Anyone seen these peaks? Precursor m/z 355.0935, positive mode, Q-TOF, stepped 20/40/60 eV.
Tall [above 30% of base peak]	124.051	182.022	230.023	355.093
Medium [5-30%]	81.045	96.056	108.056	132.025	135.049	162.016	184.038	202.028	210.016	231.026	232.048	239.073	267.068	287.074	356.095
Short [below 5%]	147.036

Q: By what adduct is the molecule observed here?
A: [M+H]+
Q: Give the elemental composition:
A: C14H10F4N6O
Q: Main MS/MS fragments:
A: 232.048 C9H6F4N3+, 124.051 C5H6N3O+, 96.056 C4H6N3+, 81.045 C4H5N2+
Q: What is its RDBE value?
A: 11
Q: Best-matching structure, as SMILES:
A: Cn1cc(NC(=O)c2nnn(-c3ccc(F)cc3)c2C(F)(F)F)cn1
